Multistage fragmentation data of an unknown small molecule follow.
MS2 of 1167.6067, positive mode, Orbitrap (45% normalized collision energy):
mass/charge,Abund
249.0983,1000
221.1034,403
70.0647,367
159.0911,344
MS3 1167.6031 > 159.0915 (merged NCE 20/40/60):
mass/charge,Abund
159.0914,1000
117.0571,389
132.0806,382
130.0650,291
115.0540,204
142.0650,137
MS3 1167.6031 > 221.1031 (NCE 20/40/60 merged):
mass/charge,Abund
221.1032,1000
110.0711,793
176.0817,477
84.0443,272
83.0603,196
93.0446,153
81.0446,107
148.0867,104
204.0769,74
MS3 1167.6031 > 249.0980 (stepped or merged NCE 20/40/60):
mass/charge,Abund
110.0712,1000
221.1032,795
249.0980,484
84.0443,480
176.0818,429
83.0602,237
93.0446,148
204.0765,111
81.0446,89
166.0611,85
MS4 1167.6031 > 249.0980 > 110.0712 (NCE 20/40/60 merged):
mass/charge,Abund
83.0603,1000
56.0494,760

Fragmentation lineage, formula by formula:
C56H79N16O12+ -(C46H66N12O10)-> C10H13N4O2+
C56H79N16O12+ -(C45H66N12O9)-> C11H13N4O3+
1. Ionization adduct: [M+H]+
2. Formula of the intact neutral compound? C56H78N16O12
3. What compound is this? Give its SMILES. CCNC(=O)C1CCCN1C(=O)C(CCCN=C(N)N)NC(=O)C(CC(C)C)NC(=O)C(C)NC(=O)C(Cc1ccc(O)cc1)NC(=O)C(CO)NC(=O)C(Cc1c[nH]c2ccccc12)NC(=O)C(Cc1cnc[nH]1)NC(=O)C1CCC(=O)N1
4. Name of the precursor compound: Alarelin
